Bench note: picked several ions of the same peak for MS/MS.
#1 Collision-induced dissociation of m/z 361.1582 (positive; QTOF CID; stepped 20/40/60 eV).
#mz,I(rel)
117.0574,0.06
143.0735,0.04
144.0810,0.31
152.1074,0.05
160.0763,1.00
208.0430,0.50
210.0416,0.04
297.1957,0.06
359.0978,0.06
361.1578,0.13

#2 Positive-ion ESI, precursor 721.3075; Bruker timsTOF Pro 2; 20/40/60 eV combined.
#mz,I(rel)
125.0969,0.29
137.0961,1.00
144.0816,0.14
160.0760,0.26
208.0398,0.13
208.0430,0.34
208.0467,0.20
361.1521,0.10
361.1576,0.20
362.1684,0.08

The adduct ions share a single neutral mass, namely 360.1509 from 361.1582 as [M+H]+; 360.1501 from 721.3075 as [2M+H]+.
What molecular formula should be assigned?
C19H24N2O3S
Which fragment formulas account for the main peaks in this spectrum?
from the [2M+H]+ precursor, 208.0430 C10H10NO2S+; 144.0816 C10H10N+; 137.0961 C9H13O+; 125.0969 C8H13O+
Structure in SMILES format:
Cc1c(S(=O)(=O)N2CC3(CCCO3)C2C2CC2)c2ccccc2n1C
